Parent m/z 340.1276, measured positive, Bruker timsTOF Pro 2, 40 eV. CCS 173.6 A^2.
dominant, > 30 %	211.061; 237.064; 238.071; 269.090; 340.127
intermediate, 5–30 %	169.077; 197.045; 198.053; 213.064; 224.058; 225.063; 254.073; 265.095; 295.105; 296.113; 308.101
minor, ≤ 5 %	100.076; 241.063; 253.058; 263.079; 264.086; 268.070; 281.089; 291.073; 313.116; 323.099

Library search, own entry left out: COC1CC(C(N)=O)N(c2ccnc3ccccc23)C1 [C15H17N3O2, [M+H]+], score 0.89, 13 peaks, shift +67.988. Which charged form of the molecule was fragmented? [M+H]+. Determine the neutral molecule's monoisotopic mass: 339.1195. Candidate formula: C16H16F3N3O2. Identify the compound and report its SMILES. COC1CC(C(N)=O)N(c2ccnc3cc(C(F)(F)F)ccc23)C1.
